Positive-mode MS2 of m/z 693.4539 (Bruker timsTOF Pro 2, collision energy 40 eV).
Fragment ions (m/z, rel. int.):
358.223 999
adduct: [2M+Na]+
formula: C17H29N5O2
